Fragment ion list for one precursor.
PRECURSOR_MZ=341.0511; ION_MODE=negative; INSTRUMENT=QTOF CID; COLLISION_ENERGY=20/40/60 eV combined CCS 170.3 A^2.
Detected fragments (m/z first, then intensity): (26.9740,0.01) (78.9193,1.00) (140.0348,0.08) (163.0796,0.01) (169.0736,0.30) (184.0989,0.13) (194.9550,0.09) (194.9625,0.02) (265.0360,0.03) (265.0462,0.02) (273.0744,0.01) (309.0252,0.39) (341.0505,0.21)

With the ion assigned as [M-H]-, the free molecule has mass 341.0511 + 1.0073 = 342.0584.
The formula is C14H19BrN2O3 (+1.4 ppm, RDBE 6).
Assigned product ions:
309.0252 C13H14BrN2O2-, loss of methanol (CH4O)
194.9550 C7H4BrN2-, loss of C7H14O3
184.0989 C9H14NO3-, loss of C5H4BrN
169.0736 C8H11NO3-, loss of C6H7BrN
78.9193 Br-, loss of C14H18N2O3; bromide
Annotation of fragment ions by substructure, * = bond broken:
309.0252 *C(=O)C(NC(=O)c1ccncc1Br)C(CC)CC
184.0989 *C(=O)NC(C(=O)OC)C(CC)CC
Formula C14H19BrN2O3 - structure CCC(CC)C(NC(=O)c1ccncc1Br)C(=O)OC.
